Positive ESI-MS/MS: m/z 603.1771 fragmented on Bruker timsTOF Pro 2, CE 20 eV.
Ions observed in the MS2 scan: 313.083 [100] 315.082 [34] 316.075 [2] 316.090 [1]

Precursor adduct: [2M+Na]+
Proposed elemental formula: C14H15ClN4O
double_bond_equivalents: 9
